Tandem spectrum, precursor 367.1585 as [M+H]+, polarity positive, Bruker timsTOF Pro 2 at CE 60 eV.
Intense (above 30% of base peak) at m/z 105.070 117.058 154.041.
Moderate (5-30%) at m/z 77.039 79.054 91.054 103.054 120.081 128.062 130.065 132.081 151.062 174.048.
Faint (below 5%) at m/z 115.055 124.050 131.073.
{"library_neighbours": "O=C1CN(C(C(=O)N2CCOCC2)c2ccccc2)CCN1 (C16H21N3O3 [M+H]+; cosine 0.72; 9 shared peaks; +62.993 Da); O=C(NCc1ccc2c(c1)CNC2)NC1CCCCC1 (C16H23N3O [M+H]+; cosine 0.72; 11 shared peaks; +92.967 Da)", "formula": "C17H20F2N4O3", "precursor_ion": "C17H21F2N4O3+", "name": "3-[3-(difluoromethyl)-1-methyl-1H-pyrazol-4-yl]-1-[(2-phenyl-1,4-dioxan-2-yl)methyl]urea", "smiles": "n1c(C(F)F)c(NC(=O)NCC2(c3ccccc3)COCCO2)cn1C"}
